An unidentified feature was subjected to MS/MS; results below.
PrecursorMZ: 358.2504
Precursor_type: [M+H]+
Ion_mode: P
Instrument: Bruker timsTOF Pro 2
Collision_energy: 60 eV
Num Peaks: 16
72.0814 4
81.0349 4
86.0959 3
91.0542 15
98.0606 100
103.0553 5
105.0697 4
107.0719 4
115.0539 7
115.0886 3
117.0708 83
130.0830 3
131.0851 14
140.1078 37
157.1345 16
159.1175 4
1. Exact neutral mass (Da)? 357.2416
2. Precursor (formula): C21H32N3O2+
3. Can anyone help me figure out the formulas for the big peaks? 140.1078 C8H14NO+, 117.0708 C9H9+, 98.0606 C5H8NO+
4. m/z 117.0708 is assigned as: C9H9+
5. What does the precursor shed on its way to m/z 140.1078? C13H18N2O
6. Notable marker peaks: 91.0542 = benzyl/tropylium
7. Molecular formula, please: C21H31N3O2
8. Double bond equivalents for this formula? 8
9. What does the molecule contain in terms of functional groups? lactam, urea, benzene ring
10. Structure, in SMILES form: CCCN1CC(CNC(=O)NCC2CCc3ccccc3CC2)CC1=O
